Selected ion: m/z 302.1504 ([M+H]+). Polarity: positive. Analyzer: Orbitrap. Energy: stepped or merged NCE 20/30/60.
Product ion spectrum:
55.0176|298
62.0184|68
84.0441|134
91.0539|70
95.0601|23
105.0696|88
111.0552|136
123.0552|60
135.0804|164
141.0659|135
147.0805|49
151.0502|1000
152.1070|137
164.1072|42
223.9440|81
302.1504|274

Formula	C16H19N3O3
Precursor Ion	C16H20N3O3+
Smiles	COc1ccccc1CCNC(=O)Cn1cnc(C)cc1=O
